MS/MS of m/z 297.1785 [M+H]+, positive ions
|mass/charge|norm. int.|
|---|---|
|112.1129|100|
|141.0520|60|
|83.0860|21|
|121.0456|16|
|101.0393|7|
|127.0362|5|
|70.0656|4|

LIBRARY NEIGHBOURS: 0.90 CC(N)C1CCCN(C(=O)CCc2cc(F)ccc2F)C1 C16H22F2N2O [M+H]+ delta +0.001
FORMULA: C16H22F2N2O
FRAGMENTS: 141.0520 C8H7F2+, 112.1129 C7H14N+, 83.0860 C6H11+
SMILES: CC1(C)CN(C(=O)CCc2cc(F)ccc2F)CCC1N
INSTRUMENT: Bruker timsTOF Pro 2
COLLISION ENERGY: 40 eV
CCS: 164.8
